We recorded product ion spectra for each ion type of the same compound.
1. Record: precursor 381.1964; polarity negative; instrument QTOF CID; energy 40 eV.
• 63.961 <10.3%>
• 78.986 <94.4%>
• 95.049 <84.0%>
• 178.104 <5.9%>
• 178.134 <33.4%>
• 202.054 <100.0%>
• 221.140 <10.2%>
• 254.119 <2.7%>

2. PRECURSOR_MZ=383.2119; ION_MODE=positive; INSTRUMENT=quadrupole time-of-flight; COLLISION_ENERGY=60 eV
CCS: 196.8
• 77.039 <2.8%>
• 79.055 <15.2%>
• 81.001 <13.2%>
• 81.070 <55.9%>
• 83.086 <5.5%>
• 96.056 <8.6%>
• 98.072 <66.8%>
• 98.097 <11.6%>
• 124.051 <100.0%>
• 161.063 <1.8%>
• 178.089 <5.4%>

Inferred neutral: 382.2037 from 381.1964 as [M-H]-, 382.2046 from 383.2119 as [M+H]+
Formula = C18H30N4O3S
Fragments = from the [M-H]- precursor, 202.054 C8H12NO3S-; 178.134 C10H16N3-; 95.049 C6H7O-; 78.986 CH3O2S-; 63.961 O2S-
Smiles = Cc1cc(NC(=O)NC2CCCCC2S(C)(=O)=O)nn1C1CCCCC1
